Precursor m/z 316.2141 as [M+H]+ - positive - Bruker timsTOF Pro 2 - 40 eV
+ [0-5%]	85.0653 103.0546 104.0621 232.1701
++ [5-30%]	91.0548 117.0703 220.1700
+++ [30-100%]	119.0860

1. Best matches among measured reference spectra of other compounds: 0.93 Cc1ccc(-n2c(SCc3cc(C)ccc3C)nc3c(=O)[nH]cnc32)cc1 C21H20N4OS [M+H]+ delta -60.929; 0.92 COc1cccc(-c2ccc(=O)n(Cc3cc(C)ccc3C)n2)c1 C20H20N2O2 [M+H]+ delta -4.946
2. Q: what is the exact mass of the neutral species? 315.2059
3. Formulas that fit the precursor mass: C9H27ClFN9 (+2.0 ppm), C17H25N5O (+2.9 ppm), C12H25F4N5 (+7.0 ppm), C16H29NO5 (+7.1 ppm); 10 CHNOPSFCl formulas within 10 ppm
4. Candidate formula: C17H25N5O
5. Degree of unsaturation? 8
6. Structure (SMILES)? Cc1ccc(CCN(Cc2nnn(C)n2)CC2CCCO2)cc1
